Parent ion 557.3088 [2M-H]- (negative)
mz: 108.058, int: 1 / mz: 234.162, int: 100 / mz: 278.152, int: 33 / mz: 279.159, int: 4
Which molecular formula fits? C14H21N3O3
Key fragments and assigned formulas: 278.152 C14H20N3O3-; 234.162 C13H20N3O-
DBE: 6
Give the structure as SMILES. Cn1nccc1C(NC(=O)C1CC1C(C)(C)C)C(=O)O
What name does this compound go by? rac-2-{[(1R,2R)-2-tert-butylcyclopropyl]formamido}-2-(1-methyl-1H-pyrazol-5-yl)acetic acid
MS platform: Bruker timsTOF Pro 2
Energy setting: 20/40/60 eV combined
Collision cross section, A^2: 242.5
